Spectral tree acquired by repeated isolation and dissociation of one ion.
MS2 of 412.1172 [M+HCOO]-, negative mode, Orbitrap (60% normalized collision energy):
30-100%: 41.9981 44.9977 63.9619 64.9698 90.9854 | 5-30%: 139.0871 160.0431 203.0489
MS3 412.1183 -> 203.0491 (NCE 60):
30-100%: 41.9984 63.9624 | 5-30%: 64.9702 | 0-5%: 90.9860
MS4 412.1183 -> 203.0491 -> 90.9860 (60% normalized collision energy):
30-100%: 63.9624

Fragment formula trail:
C17H22N3O7S- -(C10H11NO4)-> C7H11N2O3S- -(C5H8N2O)-> C2H3O2S-
1. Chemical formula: C16H21N3O5S
2. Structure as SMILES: COc1ccc(CNC(=O)N2CC3(C2)C(C(N)=O)CCS3(=O)=O)cc1
3. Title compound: N2-[(4-methoxyphenyl)methyl]-5,5-dioxo-5lambda6-thia-2-azaspiro[3.4]octane-2,8-dicarboxamide
